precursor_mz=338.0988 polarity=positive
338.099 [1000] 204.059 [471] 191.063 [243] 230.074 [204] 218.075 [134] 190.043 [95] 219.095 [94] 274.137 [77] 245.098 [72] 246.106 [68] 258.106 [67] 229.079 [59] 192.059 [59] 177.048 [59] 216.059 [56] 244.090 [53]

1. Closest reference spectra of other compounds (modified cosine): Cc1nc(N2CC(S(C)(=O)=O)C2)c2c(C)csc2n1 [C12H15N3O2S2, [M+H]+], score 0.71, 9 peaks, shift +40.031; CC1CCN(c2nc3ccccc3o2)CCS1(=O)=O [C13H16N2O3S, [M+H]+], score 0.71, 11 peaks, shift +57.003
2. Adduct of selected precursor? [M+H]+
3. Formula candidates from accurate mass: C11H15F3N5O2P (-0.1 ppm), C15H19N3O2S2 (-1.0 ppm), C10H20ClN7S2 (+1.5 ppm), C11H19ClF3NO5 (+3.4 ppm); 42 CHNOPSFCl formulas within 5 ppm
4. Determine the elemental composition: C15H19N3O2S2
5. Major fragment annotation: 274.137 C15H20N3S+; 230.074 C12H12N3S+; 218.075 C11H12N3S+; 204.059 C10H10N3S+; 190.043 C9H8N3S+
6. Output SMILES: CC1(C)CN(c2ncnc3sc4c(c23)CCC4)CCS1(=O)=O
7. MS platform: Orbitrap ID-X
8. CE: stepped or merged NCE 20/60
